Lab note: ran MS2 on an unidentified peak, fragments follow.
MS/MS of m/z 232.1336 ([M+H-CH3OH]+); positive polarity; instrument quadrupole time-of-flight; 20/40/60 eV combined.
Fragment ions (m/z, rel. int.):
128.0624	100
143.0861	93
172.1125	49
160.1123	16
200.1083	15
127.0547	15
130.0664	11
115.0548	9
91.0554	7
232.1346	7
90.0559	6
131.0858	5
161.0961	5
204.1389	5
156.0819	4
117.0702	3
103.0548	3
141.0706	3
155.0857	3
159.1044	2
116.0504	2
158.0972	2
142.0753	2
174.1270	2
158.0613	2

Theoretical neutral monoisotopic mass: 263.1521
MS2 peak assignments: 200.1083 C13H14NO+, 172.1125 C12H14N+, 160.1123 C11H14N+, 143.0861 C11H11+, 128.0624 C10H8+
Label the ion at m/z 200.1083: C13H14NO+
Class-specific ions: 91.0554 = benzyl/tropylium
Formula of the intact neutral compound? C15H21NO3
Contained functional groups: amide, methoxy, benzene ring
Predicted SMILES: COC(OC)C(=O)NC1c2ccccc2CCC1C
